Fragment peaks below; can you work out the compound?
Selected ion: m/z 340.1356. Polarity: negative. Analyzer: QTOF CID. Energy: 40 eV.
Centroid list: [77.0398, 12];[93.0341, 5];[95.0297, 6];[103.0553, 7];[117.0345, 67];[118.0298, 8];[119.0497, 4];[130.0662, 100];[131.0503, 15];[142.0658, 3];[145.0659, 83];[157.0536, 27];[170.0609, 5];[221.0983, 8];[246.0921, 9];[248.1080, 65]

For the [M-H]- case the neutral comes to 340.1356 + 1.0073 = 341.1429 Da.
Entry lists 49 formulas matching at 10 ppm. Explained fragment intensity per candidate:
C20H20FNO3 +0.5 ppm, 100%
C13H20FN7OS -1.6 ppm, 100%
C13H17F2N7O2 +5.0 ppm, 100%
C15H23N3O4S +5.7 ppm, 100%
C18H17F2N5 -6.8 ppm, 100%
Coverage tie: C20H20FNO3 and C18H17F2N5. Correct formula C20H20FNO3, mass error +0.5 ppm, RDBE 11.
Formulas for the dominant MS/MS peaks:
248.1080 C17H14NO-, loss of C3H5FO2
157.0536 C10H7NO-, loss of C10H12FO2
145.0659 C10H9O-, loss of C10H10FNO2
131.0503 C9H7O-, loss of C11H12FNO2
130.0662 C9H8N-, loss of C11H11FO3
117.0345 C8H5O-, loss of C12H14FNO2
77.0398 C6H5-, loss of C14H14FNO3
Likely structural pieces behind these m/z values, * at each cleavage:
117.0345 *Cc1ccccc1C(*)=O
This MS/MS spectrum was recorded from O=C(CCc1ccccc1C(=O)O)NC1(c2ccccc2F)CCC1, which has the formula C20H20FNO3.
